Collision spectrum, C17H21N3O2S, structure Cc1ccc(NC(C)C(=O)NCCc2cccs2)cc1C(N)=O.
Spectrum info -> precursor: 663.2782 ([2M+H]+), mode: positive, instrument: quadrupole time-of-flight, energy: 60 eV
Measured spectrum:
177.1031   100% = C10H13N2O+; 315.1164   43% = C17H19N2O2S+; 205.0976   31% = C11H13N2O2+; 230.1001   20%; 270.0955   17% = C16H16NOS+; 242.1001   8%; 134.0973   8% = C9H12N+; 160.0762   7% = C10H10NO+; 111.0260   4% = C6H7S+; 258.0951   3% = C15H16NOS+; 162.0904   2% = C10H12NO+
